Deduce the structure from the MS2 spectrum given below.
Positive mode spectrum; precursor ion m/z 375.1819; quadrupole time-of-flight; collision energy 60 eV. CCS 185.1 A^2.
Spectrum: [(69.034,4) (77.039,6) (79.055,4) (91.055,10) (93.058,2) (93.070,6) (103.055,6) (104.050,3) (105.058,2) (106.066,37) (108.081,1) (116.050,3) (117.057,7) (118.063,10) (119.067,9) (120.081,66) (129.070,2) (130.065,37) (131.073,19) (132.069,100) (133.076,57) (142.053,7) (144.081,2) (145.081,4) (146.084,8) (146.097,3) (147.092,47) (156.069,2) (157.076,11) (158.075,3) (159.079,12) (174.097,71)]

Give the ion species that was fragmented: [M+H]+. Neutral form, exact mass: 374.1743. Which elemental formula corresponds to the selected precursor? C22H23N4O2+. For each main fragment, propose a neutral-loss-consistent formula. 147.092 C9H11N2+; 133.076 C8H9N2+; 132.069 C8H8N2+; 120.081 C8H10N+; 106.066 C7H8N+. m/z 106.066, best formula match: C7H8N+. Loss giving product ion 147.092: C13H12N2O2. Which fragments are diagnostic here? 91.055 = benzyl/tropylium. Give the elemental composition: C22H22N4O2. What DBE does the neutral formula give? 14. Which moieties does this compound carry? amide, lactam, benzene ring, pyrazole. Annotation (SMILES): Cc1ccccc1-n1nccc1NC(=O)Cc1ccc(N2CCCC2=O)cc1.
